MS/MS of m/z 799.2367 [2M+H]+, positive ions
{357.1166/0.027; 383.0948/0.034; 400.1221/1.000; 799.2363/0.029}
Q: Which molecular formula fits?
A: C19H15F2N5O3
Q: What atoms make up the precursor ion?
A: C38H31F4N10O6+
Q: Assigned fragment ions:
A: 400.1221 C19H16F2N5O3+; 383.0948 C19H13F2N4O3+
Q: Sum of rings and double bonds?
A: 14
Q: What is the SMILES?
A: NC(=O)N1CCc2ccc(NC(=O)c3ccc(-c4noc(C(F)F)n4)cc3)cc21
Q: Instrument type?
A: Bruker timsTOF Pro 2
Q: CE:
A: 20 eV
Q: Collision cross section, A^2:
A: 284.6
